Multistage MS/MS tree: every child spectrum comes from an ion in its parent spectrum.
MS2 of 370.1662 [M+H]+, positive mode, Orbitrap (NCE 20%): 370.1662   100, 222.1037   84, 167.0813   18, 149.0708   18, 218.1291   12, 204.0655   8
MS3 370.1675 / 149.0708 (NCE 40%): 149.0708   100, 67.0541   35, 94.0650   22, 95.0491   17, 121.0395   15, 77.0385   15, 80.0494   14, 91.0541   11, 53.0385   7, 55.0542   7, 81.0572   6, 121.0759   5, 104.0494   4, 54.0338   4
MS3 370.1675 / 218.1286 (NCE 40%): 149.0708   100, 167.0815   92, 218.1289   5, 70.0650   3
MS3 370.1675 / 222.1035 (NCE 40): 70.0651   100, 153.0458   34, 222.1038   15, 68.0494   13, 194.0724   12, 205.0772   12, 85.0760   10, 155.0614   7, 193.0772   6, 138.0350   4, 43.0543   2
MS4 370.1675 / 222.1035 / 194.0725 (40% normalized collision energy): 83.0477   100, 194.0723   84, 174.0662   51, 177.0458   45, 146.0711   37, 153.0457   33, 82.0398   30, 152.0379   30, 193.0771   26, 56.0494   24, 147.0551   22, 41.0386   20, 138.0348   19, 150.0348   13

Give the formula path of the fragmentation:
C19H21FN5O2+, minus C11H12FN3O gives C8H9N2O+
C19H21FN5O2+, minus C7H5FN2O gives C12H16N3O+
C19H21FN5O2+, minus C8H8N2O gives C11H13FN3O+, minus C2H4 gives C9H9FN3O+
1. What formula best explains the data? C19H20FN5O2
2. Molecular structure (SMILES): O=C(c1n[nH]c2c1CCCC2)N1CCC(Nc2nc3c(F)cccc3o2)C1
